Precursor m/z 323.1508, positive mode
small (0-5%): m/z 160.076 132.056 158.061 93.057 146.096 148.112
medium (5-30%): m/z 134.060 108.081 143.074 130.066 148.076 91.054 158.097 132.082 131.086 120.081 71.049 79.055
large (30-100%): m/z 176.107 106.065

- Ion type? [M+H]+
- Proposed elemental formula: C18H18N4O2
- Can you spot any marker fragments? 91.054 = benzyl/tropylium
- Structure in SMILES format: N#Cc1ccc(NCc2cccc(NC(=O)C3CCCO3)c2)nc1
- Substance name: N-(3-{[(5-cyanopyridin-2-yl)amino]methyl}phenyl)oxolane-2-carboxamide
- Which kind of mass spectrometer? Bruker timsTOF Pro 2
- CE: 40 eV
- Collision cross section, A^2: 179.8
